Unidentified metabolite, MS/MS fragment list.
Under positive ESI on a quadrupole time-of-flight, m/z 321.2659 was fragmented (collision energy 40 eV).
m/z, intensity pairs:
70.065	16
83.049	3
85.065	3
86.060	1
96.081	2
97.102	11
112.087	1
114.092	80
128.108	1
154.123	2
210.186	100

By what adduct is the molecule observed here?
[M+H]+
Formula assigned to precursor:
C18H33N4O+
Identify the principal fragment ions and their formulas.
210.186 C13H24NO+; 114.092 C6H12NO+; 97.102 C7H13+; 70.065 C4H8N+
Assign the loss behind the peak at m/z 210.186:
C5H9N3
What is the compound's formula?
C18H32N4O
Identify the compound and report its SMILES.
CCc1nnc(CN(CC2CCCO2)C2CCC(C)CC2)n1C
What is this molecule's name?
N-[(5-ethyl-4-methyl-4H-1,2,4-triazol-3-yl)methyl]-4-methyl-N-[(oxolan-2-yl)methyl]cyclohexan-1-amine
